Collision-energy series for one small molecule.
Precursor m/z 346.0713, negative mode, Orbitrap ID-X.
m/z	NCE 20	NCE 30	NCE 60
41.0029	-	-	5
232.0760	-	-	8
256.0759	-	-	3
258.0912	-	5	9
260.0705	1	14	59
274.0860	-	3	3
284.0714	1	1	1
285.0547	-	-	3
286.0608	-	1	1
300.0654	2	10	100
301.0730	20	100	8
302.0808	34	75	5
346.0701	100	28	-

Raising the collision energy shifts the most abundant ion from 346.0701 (C20H12NO5-) to 300.0654 (C19H10NO3-).
{"adduct": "[M-H]-", "fragments": "302.0808 C19H12NO3-; 301.0730 C19H11NO3-; 300.0654 C19H10NO3-", "formula": "C20H13NO5", "smiles": "Nc1ccc2c(c1)C1(OC2=O)c2ccc(O)cc2Oc2cc(O)ccc21", "name": "6-Aminofluorescein"}
